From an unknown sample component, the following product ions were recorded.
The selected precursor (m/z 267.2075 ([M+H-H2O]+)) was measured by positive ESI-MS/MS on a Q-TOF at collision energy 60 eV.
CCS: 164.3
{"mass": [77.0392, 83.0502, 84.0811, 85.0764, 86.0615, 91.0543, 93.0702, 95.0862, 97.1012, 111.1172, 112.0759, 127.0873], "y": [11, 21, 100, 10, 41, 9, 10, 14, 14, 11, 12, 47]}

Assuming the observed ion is [M+H-H2O]+, M is 267.2075 + 17.0033 = 284.2108 Da.
Of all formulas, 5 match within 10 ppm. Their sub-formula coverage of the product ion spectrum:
C15H28N2O3 +2.8 ppm, 100%
C8H25FN8O2 +8.2 ppm, 59%
C10H26F2N6O -9.9 ppm, 45%
The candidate C15H28N2O3 wins on explained fragment intensity; error +2.8 ppm, RDBE 3.
Reading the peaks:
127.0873 C6H11N2O+, loss of C9H16O
112.0759 C6H10NO+, loss of C9H17NO
111.1172 C8H15+, loss of C7H12N2O2
97.1012 C7H13+, loss of C8H14N2O2
95.0862 C7H11+, loss of C8H16N2O2
86.0615 C4H8NO+, loss of C11H19NO
84.0811 C5H10N+, loss of C10H17NO2
83.0502 C5H7O+, loss of C10H20N2O
77.0392 C6H5+, loss of C9H22N2O2
Compound: CCCC(O)(CCC)CC(=O)N1CCCNC(=O)C1C; Formula: C15H28N2O3
Similar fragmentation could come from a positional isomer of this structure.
